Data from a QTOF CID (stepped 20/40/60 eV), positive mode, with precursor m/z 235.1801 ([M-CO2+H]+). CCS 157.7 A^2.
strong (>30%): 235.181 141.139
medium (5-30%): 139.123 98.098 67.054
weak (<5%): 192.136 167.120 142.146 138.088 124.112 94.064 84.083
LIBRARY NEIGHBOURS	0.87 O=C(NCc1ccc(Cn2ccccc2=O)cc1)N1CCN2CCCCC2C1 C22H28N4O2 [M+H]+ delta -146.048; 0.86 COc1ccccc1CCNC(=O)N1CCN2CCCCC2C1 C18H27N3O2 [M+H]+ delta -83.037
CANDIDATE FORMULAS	C13H24F2N2S (-0.6 ppm), C15H22N2O3 (-1.4 ppm), C8H22N8OS (-3.9 ppm), C15H25ClF2 (+4.9 ppm), C13H21F3N2O (+7.4 ppm); 13 CHNOPSFCl formulas within 10 ppm
FORMULA	C15H22N2O3
NAME	1-{octahydro-1H-pyrido[1,2-a]pyrazine-2-carbonyl}cyclopent-3-ene-1-carboxylic acid
SMILES	O=C(O)C1(C(=O)N2CCN3CCCCC3C2)CC=CC1
